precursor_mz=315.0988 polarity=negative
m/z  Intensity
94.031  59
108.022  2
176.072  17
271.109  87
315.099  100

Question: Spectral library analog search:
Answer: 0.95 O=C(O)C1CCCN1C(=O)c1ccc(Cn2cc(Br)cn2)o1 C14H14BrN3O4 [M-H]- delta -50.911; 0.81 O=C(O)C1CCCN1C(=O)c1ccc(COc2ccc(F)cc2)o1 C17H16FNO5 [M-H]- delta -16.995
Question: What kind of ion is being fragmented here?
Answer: [M-H]-
Question: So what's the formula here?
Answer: C16H16N2O5
Question: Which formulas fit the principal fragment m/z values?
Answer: 271.109 C15H15N2O3-, 176.072 C10H10NO2-, 94.031 C5H4NO-
Question: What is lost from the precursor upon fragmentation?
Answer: CO2 (carbon dioxide) to 271.109
Question: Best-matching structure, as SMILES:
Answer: O=C(O)C1CCCN1C(=O)c1ccc(Cn2ccccc2=O)o1
Question: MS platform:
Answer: Bruker timsTOF Pro 2
Question: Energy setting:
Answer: 20 eV
Question: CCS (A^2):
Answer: 171.1
